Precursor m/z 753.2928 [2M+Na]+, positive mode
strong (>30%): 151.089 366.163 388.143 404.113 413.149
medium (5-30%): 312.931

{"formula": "C18H24ClN3O3", "smiles": "CN(C)C(=O)COCC1CN(c2ccc(C#N)c(Cl)c2)CC(C)(C)O1", "instrument": "Bruker timsTOF Pro 2", "collision_energy": "stepped 20/40/60 eV", "ccs": "258.8"}
